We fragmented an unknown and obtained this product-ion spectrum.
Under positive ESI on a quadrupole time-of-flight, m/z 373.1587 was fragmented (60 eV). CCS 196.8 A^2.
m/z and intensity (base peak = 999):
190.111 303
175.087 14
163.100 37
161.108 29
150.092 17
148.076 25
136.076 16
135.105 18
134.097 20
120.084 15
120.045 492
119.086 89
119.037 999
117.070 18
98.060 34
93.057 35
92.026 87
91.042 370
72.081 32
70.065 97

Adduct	[M+H]+
Formula	C20H24N2O3S
Smiles	S(=O)(=O)(Nc1ccc(C(=O)N2CCCC2)cc1)c1c(C)cc(C)cc1C
Name	2,4,6-trimethyl-N-[4-(pyrrolidine-1-carbonyl)phenyl]benzene-1-sulfonamide
